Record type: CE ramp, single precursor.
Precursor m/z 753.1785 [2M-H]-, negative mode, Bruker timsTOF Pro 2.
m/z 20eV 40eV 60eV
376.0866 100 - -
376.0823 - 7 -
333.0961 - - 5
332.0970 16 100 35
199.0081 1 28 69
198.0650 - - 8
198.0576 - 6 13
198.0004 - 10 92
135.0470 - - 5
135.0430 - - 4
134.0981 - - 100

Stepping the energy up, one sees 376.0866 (C18H18NO6S-) lose its lead to 134.0981 (C9H12N-).
{"fragments": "376.0866 C18H18NO6S-; 332.0970 C17H18NO4S-; 199.0081 C8H7O4S-; 134.0981 C9H12N-", "formula": "C18H19NO6S", "smiles": "O1CCOc2cc(S(=O)(=O)N(C)c3ccc(C)cc3C)cc(C(=O)O)c21"}
